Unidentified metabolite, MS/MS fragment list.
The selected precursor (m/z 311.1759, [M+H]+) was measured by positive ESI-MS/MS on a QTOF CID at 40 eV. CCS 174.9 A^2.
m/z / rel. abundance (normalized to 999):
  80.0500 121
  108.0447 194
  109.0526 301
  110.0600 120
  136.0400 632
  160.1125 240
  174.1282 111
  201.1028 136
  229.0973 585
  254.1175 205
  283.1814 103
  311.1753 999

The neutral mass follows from [M+H]+ as 311.1759 - 1.0073 = 310.1686 Da.
Q: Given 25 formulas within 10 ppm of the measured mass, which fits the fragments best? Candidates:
C12H22N8S -0.6 ppm, 74%
C19H22N2O2 +1.6 ppm, 100%
C9H20F2N8O2 +2.9 ppm, 70%
C12H19FN8O +6.6 ppm, 77%
Annotation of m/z 136.0400 as C7H6NO2+ requires C19H22N2O2; C12H19FN8O cannot supply it.
Consensus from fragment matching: C19H22N2O2 (+1.6 ppm error, RDBE 10).
Peak-by-peak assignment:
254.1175 C16H16NO2+, loss of C3H7N
229.0973 C13H13N2O2+, loss of C6H10
201.1028 C12H13N2O+, loss of C7H10O
160.1125 C11H14N+, loss of C8H9NO2
136.0400 C7H6NO2+, loss of C12H17N
109.0526 C6H7NO+, loss of C13H16NO
108.0447 C6H6NO+, loss of C13H17NO
Fragment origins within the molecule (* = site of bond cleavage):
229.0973 *c1ccccc1N(*)C(=O)c1ccn(C)c(=O)c1
136.0400 *C(=O)c1ccn(C)c(=O)c1
109.0526 *c1ccn(C)c(=O)c1
108.0447 *c1ccn(C)c(=O)c1
The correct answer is 4-(5,5-dimethyl-2,3,4,5-tetrahydro-1H-1-benzazepine-1-carbonyl)-1-methyl-1,2-dihydropyridin-2-one, C19H22N2O2, SMILES Cn1ccc(C(=O)N2CCCC(C)(C)c3ccccc32)cc1=O.
